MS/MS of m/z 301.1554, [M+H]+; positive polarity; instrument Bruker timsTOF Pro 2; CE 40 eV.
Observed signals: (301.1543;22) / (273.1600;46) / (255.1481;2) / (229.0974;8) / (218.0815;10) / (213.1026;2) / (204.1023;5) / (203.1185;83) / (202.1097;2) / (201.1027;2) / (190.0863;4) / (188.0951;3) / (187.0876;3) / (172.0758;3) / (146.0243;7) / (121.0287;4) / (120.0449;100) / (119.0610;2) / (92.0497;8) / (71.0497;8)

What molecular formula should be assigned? C17H20N2O3
double_bond_equivalents: 9
Predicted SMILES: CC(C)c1cnc(-c2ccc(NC(=O)C3CCCO3)cc2)o1
